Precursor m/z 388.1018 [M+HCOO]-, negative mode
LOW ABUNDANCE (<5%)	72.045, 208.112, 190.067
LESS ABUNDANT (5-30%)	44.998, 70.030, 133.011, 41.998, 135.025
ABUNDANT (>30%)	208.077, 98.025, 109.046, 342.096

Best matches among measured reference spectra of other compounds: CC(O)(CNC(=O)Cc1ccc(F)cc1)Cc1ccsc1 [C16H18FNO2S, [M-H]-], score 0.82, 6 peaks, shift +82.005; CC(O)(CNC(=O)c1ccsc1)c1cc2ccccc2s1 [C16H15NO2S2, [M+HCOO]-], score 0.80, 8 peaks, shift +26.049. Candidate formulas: C19H18FNO2S (-1.8 ppm), C10H18FN3O9 (+2.6 ppm), C19H15F2NO3 (+4.7 ppm); 36 CHNOPSFCl formulas within 5 ppm. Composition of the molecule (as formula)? C19H18FNO2S. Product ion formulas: 342.096 C19H17FNO2S-, 133.011 C8H5S-, 109.046 C7H6F-, 98.025 C4H4NO2-, 70.030 C3H4NO-. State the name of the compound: N-[2-(1-benzothiophen-2-yl)-2-hydroxypropyl]-2-(4-fluorophenyl)acetamide. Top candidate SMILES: c1cc(F)ccc1CC(=O)NCC(C)(O)c1cc2ccccc2s1. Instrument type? Orbitrap ID-X, MSn scans merged into one pseudo-MS2. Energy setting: NCE 15/20/40/60 merged.
